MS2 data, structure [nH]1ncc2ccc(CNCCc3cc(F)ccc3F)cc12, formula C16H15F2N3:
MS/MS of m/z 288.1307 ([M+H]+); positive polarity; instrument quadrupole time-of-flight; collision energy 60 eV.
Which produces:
strong (>30%): 131.0608 [C8H7N2+] 77.0395 [C6H5+]
medium (5-30%): 104.0502 103.0549 [C8H7+] 102.0471 105.0456
weak (<5%): 78.0348
Collision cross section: 168.8
